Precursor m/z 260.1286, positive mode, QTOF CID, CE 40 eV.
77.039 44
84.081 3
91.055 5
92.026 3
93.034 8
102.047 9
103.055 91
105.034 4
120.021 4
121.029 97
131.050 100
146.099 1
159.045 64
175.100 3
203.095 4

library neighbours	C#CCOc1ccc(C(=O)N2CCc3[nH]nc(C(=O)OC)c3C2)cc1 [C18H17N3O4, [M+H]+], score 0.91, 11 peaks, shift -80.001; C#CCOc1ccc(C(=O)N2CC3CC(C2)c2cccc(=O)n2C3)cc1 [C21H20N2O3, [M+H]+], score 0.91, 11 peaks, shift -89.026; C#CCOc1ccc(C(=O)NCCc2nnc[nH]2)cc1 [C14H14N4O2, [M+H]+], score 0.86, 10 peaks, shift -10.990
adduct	[M+H]+
neutral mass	259.1208
candidate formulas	C15H17NO3 (+1.9 ppm), C13H19F2NS (+2.7 ppm), C10H17F4NO2 (+6.9 ppm), C13H14FN5 (-7.7 ppm); 13 CHNOPSFCl formulas within 10 ppm
formula	C15H17NO3
fragments	159.045 C10H7O2+, 131.050 C9H7O+, 121.029 C7H5O2+, 103.055 C8H7+, 77.039 C6H5+
groups	amide; alcohol; benzene ring; pyrrolidine; alkyne
smiles	C#CCOc1ccc(C(=O)N2CCCC2CO)cc1
